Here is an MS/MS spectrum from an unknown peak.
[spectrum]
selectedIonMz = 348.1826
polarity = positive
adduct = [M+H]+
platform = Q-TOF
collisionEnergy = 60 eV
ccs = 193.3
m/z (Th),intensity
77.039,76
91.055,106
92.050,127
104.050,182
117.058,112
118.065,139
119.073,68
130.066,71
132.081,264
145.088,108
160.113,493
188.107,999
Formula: C20H21N5O
Smiles: c1(C(=O)Nc2ccc(-c3nnc[nH]3)cc2)ccc(N2CCCCC2)cc1
